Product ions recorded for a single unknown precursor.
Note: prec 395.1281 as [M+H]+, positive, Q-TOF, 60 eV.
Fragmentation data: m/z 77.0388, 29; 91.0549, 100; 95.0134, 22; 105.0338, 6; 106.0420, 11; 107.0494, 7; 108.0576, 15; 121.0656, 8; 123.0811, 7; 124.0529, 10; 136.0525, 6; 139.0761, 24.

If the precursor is [M+H]+, then M = 395.1281 - 1.0073 = 394.1208 Da.
174 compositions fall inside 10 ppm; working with C18H22N2O6S (+2.5 ppm; RDBE 9).
Explained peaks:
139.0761 C8H11O2+, loss of C10H12N2O4S
108.0576 C7H8O+, loss of C11H15N2O5S
95.0134 C5H3O2+, loss of C13H20N2O4S
91.0549 C7H7+, loss of C11H16N2O6S
77.0388 C6H5+, loss of C12H18N2O6S; phenyl
Give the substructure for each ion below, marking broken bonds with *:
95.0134 *C(=O)c1ccco1
Compound: 1-(2,5-dimethoxy-4-methylbenzenesulfonyl)-4-(furan-2-carbonyl)piperazine. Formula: C18H22N2O6S. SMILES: COc1cc(S(=O)(=O)N2CCN(C(=O)c3ccco3)CC2)c(OC)cc1C.
